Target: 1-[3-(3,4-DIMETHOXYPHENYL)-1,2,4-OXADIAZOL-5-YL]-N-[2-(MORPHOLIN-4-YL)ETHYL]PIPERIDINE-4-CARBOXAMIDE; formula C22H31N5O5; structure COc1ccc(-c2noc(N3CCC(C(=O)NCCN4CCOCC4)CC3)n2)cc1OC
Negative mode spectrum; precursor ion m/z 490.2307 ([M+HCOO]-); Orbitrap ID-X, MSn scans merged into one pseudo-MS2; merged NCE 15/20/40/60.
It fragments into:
- <5%: 41.0143 [CHN2-]; 162.0434 [C8H6N2O2-]; 490.2299
- 5-30%: 41.9984 [CNO-]; 147.0198; 190.0256; 205.0490 [C9H7N3O3-]; 444.2249 [C22H30N5O5-]
- >30%: 44.9977; 220.0726 [C10H10N3O3-]
